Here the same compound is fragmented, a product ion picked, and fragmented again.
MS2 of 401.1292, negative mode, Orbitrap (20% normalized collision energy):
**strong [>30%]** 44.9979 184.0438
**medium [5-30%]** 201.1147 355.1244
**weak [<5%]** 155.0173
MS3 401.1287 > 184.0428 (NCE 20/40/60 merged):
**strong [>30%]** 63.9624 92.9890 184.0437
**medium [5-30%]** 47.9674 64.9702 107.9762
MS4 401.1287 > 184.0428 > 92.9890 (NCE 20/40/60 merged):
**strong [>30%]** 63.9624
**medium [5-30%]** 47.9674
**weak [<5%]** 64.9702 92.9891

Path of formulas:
C19H21N4O4S- -(C11H11N3O2)-> C8H10NO2S- -(C7H7)-> CH3NO2S-
Fragmented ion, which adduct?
[M+HCOO]-
Formula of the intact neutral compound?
C18H20N4O2S
Give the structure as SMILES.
CN(C1CCN(c2ccc(C#N)nc2)C1)S(=O)(=O)Cc1ccccc1
